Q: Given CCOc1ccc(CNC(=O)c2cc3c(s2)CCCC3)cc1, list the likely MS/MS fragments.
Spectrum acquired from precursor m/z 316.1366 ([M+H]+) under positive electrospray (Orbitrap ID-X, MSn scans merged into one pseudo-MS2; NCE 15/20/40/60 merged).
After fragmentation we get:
mz,intensity
51.023,7
55.018,4
58.995,3
77.038,27
79.054,6
91.054,7
93.070,5
95.049,13
97.011,7
103.054,5
104.062,3
107.049,100
109.011,4
135.080,81
137.006,4
137.042,5
165.037,83
194.064,6
316.137,5
